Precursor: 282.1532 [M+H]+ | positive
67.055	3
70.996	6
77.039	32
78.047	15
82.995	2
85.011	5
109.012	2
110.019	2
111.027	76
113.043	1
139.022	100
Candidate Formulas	C10H18F3N5O (-1.5 ppm), C15H23NO2S (+3.5 ppm), C12H22ClF2N3 (-3.9 ppm); 13 CHNOPSFCl formulas within 10 ppm
Formula	C15H23NO2S
Fragments	139.022 C7H7OS+; 111.027 C6H7S+; 78.047 C6H6+; 67.055 C5H7+
Rdbe	5
Smiles	Cc1cc(C(=O)NCCCC2CCCCO2)c(C)s1
Name	2,5-dimethyl-N-[3-(oxan-2-yl)propyl]thiophene-3-carboxamide
Instrument	Bruker timsTOF Pro 2
Collision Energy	60 eV
